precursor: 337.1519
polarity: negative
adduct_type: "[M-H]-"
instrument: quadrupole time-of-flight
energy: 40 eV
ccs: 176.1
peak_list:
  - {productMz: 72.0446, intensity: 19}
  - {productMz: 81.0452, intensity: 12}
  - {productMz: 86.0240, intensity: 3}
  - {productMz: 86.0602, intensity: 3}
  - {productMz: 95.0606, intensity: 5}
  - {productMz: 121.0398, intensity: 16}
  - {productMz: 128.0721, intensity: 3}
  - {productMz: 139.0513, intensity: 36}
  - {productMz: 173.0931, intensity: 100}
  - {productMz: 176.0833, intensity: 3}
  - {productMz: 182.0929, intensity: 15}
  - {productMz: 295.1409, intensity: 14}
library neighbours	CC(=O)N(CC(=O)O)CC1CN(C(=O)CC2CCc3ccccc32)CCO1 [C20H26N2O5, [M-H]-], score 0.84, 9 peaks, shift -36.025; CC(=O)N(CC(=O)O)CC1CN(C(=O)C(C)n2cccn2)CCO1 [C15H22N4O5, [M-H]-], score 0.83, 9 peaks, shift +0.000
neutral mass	338.1590
formula	C15H22N4O5
fragments	173.0931 C7H13N2O3-; 139.0513 C6H7N2O2-; 72.0446 C3H6NO-
rdbe	7
groups	carboxylic acid; amide; morpholine; pyrazole
smiles	CC(=O)N(CC(=O)O)CC1CN(C(=O)Cn2cc(C)cn2)CCO1
